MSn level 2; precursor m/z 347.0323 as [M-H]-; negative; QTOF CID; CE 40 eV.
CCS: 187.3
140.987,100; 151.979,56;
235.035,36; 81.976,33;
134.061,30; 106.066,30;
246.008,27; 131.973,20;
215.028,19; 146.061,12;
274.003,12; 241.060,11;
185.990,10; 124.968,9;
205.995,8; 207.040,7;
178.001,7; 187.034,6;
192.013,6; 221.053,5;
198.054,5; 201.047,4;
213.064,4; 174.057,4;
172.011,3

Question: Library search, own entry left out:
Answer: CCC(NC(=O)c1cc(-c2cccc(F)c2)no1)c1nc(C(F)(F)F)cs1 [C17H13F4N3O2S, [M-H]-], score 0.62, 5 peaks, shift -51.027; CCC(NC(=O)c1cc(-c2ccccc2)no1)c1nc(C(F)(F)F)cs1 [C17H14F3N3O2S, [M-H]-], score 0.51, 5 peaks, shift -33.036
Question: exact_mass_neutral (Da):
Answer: 348.0392
Question: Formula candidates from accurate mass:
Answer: C13H11F3N2O4S (+1.2 ppm), C15H12N2O6S (-5.8 ppm), C10H15F2O9P (-7.5 ppm), C7H12Cl2F2N8O2 (-9.4 ppm), C11H13FN4O4S2 (+9.6 ppm); 137 CHNOPSFCl formulas within 10 ppm
Question: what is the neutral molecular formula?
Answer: C13H11F3N2O4S
Question: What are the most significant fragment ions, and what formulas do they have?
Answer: 134.061 C8H8NO-, 106.066 C7H8N-, 81.976 C3NS-
Question: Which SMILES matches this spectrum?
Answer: CCC(NC(=O)c1cc(C(=O)O)co1)c1nc(C(F)(F)F)cs1
